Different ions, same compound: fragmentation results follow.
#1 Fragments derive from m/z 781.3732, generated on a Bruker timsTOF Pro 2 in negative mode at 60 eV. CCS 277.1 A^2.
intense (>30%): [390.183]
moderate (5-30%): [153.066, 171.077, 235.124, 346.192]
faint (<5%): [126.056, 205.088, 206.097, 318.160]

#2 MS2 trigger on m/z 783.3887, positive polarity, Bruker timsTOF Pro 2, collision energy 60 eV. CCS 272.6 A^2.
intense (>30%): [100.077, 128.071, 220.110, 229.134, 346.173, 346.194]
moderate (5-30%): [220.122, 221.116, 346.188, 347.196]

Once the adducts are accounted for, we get 391.1902 from 781.3732 as [2M-H]-, 391.1907 from 783.3887 as [2M+H]+.
Which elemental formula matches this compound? C23H25N3O3
Fragment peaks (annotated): from the [2M-H]- precursor, 390.183 C23H24N3O3-; 346.192 C22H24N3O-; 235.124 C16H15N2-; 171.077 C7H11N2O3-; 153.066 C7H9N2O2-
Deduced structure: O=C(CN1CCCC1C(=O)O)NCC(c1ccccc1)c1c[nH]c2ccccc12
